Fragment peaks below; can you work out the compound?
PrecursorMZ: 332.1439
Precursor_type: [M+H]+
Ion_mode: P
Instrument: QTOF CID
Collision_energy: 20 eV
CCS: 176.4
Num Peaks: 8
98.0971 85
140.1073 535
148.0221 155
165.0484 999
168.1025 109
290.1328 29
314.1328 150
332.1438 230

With [M+H]+ as the ion type, we get M = 332.1439 - 1.0073 = 331.1366.
52 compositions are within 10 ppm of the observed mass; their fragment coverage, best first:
C17H21N3O2S +3.6 ppm, 96%
C16H23ClFNO3 +4.8 ppm, 88%
C14H22FN3O3S +0.1 ppm, 87%
C14H25N3O2S2 -6.6 ppm, 80%
C10H24ClFN5O2P +7.9 ppm, 76%
Annotation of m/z 148.0221 as C8H6NS+ requires C17H21N3O2S; C16H23ClFNO3 cannot supply it.
On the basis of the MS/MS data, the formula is C17H21N3O2S (+3.6 ppm; 9 rings and double bonds).
How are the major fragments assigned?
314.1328 C17H20N3OS+, loss of water (H2O)
168.1025 C9H14NO2+, loss of C8H8N2S
165.0484 C8H9N2S+, loss of C9H13NO2
148.0221 C8H6NS+, loss of C9H16N2O2
140.1073 C8H14NO+, loss of C9H8N2OS
Match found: C17H21N3O2S / C(C)(=O)NC(C(=O)NCc1nc2ccccc2s1)C1CCCC1
